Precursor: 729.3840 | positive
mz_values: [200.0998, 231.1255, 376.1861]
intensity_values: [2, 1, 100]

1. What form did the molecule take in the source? [2M+Na]+
2. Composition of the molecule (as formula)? C18H23N7O
3. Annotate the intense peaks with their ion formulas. 376.1861 C18H23N7NaO+
4. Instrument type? Bruker timsTOF Pro 2
5. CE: stepped 20/40/60 eV
6. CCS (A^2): 248.8
